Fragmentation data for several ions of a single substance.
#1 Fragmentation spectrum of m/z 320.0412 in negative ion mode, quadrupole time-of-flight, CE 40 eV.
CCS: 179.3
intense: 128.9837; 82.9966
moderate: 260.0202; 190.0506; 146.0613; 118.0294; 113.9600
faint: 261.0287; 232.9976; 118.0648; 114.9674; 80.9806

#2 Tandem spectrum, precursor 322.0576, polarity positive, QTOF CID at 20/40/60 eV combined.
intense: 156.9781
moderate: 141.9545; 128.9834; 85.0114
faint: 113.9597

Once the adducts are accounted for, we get 321.0485 from 320.0412 as [M-H]-, 321.0503 from 322.0576 as [M+H]+.
Which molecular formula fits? C15H15NO3S2
Annotate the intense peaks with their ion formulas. from the [M+H]+ precursor, 156.9781 C6H5OS2+; 141.9545 C5H2OS2+; 128.9834 C5H5S2+; 113.9597 C4H2S2+; 85.0114 C4H5S+
Putative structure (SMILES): CSc1ccsc1C(=O)Nc1ccc(CCC(=O)O)cc1
Assigned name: 3-{4-[3-(methylsulfanyl)thiophene-2-amido]phenyl}propanoic acid
